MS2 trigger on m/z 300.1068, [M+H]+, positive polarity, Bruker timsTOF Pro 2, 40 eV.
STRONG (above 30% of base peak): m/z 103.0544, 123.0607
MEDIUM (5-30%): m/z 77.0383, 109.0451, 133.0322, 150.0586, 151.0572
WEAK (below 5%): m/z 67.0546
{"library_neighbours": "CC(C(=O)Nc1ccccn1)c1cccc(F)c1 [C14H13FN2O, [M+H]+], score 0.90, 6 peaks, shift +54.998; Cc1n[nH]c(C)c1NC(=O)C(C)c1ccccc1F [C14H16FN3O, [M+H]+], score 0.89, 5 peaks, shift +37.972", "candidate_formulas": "C14H18FNO3S (+1.3 ppm), C9H19ClFN5OS (+4.1 ppm), C12H15F2N5S (-7.0 ppm), C10H18FNO8 (-7.1 ppm), C10H20ClFN3O2P (+9.9 ppm); 34 CHNOPSFCl formulas within 10 ppm", "formula": "C14H18FNO3S", "fragments": "150.0586 C5H12NO2S+; 123.0607 C8H8F+; 103.0544 C8H7+", "groups": "amide; sulfone; benzene ring; aryl fluoride", "smiles": "O=C(CCc1cccc(F)c1)NC1CCCS(=O)(=O)C1"}
